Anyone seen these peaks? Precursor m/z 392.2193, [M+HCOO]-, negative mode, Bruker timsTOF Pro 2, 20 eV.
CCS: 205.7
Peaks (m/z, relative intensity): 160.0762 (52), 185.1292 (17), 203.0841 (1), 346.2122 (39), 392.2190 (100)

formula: C19H29N3O3
smiles: CNC(=O)c1cccc(CCNC(=O)NCC2CC(C)OC(C)C2)c1
